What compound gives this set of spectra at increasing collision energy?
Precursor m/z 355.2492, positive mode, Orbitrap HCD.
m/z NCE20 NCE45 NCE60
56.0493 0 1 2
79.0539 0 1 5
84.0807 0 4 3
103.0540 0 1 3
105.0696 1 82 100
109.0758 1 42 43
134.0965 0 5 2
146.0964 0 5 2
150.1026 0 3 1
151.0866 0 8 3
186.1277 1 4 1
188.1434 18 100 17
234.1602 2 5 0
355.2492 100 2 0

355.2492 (C21H31N4O+) is most intense at low collision energy but is overtaken by 105.0696 (C8H9+) at high collision energy.
{"adduct": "[M+H]+", "formula": "C21H30N4O", "smiles": "Cc1c(CCC(=O)NC2CCN(CCc3ccccc3)CC2)cnn1C"}
